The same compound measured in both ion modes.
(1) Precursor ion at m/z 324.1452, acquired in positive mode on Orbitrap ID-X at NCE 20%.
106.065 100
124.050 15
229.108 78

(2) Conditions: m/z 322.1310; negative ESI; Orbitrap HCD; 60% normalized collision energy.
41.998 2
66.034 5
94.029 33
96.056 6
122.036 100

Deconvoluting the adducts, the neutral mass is 323.1379 from 324.1452 as [M+H]+; 323.1383 from 322.1310 as [M-H]-.
Question: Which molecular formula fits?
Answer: C17H17N5O2
Question: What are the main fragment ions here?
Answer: from the [M-H]- precursor, 122.036 C5H4N3O-; 96.056 C4H6N3-; 94.029 C5H4NO-; 66.034 C4H4N-
Question: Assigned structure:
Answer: Cc1cn[nH]c1NC(=O)Nc1ccc(Cn2ccccc2=O)cc1
